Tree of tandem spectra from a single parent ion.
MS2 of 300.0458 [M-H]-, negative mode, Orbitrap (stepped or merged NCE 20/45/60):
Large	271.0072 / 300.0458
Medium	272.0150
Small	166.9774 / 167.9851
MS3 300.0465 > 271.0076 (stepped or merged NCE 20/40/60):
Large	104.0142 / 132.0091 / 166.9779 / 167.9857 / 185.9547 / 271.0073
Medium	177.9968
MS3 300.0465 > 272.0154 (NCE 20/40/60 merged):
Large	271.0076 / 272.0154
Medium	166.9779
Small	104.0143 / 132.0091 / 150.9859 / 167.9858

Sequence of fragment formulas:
C13H15ClNO3S- -(C2H5)-> C11H10ClNO3S-
C13H15ClNO3S- -(C2H4)-> C11H11ClNO3S-
1. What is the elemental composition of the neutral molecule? C13H16ClNO3S
2. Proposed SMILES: CCOc1cc(C(=S)N2CCOCC2)cc(Cl)c1O
